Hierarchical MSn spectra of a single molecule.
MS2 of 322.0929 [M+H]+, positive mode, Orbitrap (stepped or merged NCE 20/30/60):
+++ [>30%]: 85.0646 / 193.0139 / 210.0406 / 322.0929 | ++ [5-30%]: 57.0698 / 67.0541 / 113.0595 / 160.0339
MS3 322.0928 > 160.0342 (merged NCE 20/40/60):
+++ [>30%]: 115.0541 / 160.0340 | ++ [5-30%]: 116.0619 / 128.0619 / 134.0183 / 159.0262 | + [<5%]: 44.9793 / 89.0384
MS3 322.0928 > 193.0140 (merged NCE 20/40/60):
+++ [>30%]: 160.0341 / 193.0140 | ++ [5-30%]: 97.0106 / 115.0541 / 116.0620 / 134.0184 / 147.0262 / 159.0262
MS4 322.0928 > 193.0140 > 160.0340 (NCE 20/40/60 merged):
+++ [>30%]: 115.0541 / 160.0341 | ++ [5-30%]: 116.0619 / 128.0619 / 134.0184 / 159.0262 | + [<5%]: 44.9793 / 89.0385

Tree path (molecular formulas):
C16H20NO2S2+ -(C6H11NO2)-> C10H9S2+ -(HS)-> C10H8S+
{"formula": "C16H19NO2S2", "smiles": "O=C(NCCc1ccc(-c2ccsc2)s1)C1CCOCC1"}
